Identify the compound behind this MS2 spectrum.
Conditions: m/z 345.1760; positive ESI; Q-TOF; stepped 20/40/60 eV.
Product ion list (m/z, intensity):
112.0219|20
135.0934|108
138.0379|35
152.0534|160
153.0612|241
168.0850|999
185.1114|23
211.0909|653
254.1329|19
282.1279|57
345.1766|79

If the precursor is [M+H]+, then M = 345.1760 - 1.0073 = 344.1687 Da.
Note: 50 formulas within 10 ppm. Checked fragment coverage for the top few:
C15H25FN4O2S +1.4 ppm, 100%
C14H27ClF2N2O3 +2.6 ppm, 100%
C13H27F2N2O4P +3.1 ppm, 100%
C18H24N4OS +4.8 ppm, 100%
NOTE: C15H25FN4O2S and C18H24N4OS tie on coverage -> reporting C15H25FN4O2S (+1.4 ppm, RDBE 5)
Explaining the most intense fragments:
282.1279 C13H20N3O2S+, loss of C2H6FN
135.0934 C5H12FN2O+, loss of C10H14N2OS
Structural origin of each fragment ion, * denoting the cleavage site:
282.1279 *C(=O)C(C)NC(=O)NC(C)c1nc(C(C)(C)C)cs1
135.0934 *NC(C)C(=O)NCCF
Annotation: CC(NC(=O)NC(C)c1nc(C(C)(C)C)cs1)C(=O)NCCF, C15H25FN4O2S
